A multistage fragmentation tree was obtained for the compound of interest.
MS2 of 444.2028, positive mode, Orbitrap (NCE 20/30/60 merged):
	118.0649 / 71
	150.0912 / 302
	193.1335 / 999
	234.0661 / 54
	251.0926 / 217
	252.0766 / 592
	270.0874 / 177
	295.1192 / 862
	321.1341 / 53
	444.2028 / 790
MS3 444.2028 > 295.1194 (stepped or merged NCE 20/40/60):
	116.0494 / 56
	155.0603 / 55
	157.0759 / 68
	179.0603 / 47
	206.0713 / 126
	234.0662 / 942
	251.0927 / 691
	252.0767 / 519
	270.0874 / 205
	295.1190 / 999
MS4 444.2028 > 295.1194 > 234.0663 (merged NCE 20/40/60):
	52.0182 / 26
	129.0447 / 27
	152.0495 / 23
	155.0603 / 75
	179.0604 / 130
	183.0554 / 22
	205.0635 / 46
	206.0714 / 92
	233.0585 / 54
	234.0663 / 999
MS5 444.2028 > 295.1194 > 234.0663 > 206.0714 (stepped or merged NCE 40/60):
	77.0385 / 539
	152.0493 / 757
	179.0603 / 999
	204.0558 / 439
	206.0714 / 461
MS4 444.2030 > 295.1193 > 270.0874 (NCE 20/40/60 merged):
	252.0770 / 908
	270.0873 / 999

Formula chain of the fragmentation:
C25H26N5O3+ -(C9H11NO)-> C16H15N4O2+ -(C2H7NO)-> C14H8N3O+ -(CO)-> C13H8N3+
adduct: [M+H]+
formula: C25H25N5O3
smiles: COc1ccccc1N1CCN(C(=O)c2c[nH]c3c(c(C)nn3-c3ccccc3)c2=O)CC1
